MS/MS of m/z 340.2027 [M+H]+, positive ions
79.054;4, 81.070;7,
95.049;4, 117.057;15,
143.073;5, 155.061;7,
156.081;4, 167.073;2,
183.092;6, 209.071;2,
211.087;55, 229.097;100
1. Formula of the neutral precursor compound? C20H25N3O2
2. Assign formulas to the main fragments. 229.097 C13H13N2O2+, 211.087 C13H11N2O+, 183.092 C12H11N2+, 155.061 C10H7N2+, 95.049 C6H7O+, 81.070 C6H9+, 79.054 C6H7+
3. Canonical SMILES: c1ccccc1-n1nc(C(=O)N(C)CC2(O)CCCC2)c2c1CCC2
4. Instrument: Orbitrap ID-X
5. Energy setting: NCE 60
